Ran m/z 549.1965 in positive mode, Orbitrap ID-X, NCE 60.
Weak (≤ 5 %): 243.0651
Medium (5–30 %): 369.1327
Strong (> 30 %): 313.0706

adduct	[M+H]+
candidate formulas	C27H32O12 (-0.3 ppm), C22H29FN10O2S2 (-1.5 ppm), C18H30F5N8O2PS (+4.0 ppm); 292 CHNOPSFCl formulas within 5 ppm
formula	C27H32O12
fragments	369.1327 C21H21O6+; 313.0706 C17H13O6+
class	Flavonoids
smiles	OC1C(Oc2cc(O)c3c(=O)c(O)c(-c4ccc(OC)cc4)oc3c2CCC(C)(C)O)OC(CO)C(O)C1O
name	Maohuoside A
